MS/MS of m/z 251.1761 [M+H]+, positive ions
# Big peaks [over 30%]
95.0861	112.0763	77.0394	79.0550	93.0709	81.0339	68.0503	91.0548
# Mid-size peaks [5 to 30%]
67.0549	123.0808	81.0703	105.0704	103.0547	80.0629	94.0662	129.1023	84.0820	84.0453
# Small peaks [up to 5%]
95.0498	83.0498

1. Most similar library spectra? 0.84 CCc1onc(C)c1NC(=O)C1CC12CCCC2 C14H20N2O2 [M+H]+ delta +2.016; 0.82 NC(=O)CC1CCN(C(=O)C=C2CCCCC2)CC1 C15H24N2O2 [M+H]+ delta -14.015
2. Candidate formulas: C14H22N2O2 (+2.8 ppm), C12H27O3P (-3.8 ppm), C13H27ClO2 (-4.5 ppm); 7 CHNOPSFCl formulas within 10 ppm
3. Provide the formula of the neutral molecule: C14H22N2O2
4. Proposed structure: NC(=O)CC1CCN(C(=O)C=C2CCCCC2)C1
5. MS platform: Bruker timsTOF Pro 2
6. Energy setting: 60 eV
7. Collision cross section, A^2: 159.1
